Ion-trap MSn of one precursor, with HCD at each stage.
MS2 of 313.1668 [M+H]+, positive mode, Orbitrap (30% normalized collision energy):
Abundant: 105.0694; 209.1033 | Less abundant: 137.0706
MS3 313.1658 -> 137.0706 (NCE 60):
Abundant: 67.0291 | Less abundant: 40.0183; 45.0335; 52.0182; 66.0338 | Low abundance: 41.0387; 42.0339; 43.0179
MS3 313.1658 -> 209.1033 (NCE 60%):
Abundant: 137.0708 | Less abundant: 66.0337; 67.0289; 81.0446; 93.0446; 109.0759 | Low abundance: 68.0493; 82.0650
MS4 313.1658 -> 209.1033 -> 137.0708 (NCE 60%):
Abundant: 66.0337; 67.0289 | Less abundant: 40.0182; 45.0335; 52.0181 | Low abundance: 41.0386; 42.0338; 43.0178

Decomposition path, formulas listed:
C17H21N4O2+ -(C8H8)-> C9H13N4O2+
Formula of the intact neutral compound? C17H20N4O2. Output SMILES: CC(NC(=O)c1cc(N2CCOCC2)ncn1)c1ccccc1.
